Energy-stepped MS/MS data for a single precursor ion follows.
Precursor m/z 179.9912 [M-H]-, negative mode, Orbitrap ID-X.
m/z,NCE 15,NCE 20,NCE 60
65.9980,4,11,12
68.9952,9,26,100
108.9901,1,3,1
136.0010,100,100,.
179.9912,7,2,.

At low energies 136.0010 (C4HF3NO-) dominates the spectrum; 68.9952 (CF3-) does so at high energies.
FRAGMENTS	136.0010 C4HF3NO-, 68.9952 CF3-, 65.9980 C3NO-
FORMULA	C5H2F3NO3
SMILES	O=C(O)c1coc(C(F)(F)F)n1
